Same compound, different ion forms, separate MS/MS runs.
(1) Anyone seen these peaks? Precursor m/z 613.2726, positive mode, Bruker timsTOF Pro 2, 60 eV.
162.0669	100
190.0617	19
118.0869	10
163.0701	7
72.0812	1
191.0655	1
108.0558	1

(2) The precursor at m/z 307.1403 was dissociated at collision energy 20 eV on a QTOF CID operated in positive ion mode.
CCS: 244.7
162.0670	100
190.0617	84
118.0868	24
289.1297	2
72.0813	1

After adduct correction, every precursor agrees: 306.1327 from 613.2726 as [2M+H]+; 306.1330 from 307.1403 as [M+H]+.
Question: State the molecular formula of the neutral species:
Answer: C14H18N4O4
Question: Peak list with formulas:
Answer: from the [2M+H]+ precursor, 190.0617 C9H8N3O2+; 162.0669 C8H8N3O+; 118.0869 C5H12NO2+
Question: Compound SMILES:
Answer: C(=O)(O)CN(CCC)C(=O)Cc1c(C)[nH]c2ccnn2c1=O
